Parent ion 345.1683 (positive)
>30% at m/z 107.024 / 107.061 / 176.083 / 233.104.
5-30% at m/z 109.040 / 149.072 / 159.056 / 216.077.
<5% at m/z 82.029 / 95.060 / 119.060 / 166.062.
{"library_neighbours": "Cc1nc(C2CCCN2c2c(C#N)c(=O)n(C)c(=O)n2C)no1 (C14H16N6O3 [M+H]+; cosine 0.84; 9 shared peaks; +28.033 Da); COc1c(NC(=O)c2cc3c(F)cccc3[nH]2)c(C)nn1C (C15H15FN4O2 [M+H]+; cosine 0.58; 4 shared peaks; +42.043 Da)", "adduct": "[M+H]+", "formula": "C16H20N6O3", "rdbe": "10", "smiles": "CC(C)c1nc(C2CCCN2c2c(C#N)c(=O)n(C)c(=O)n2C)no1", "instrument": "Bruker timsTOF Pro 2", "collision_energy": "40 eV", "ccs": "179.1"}
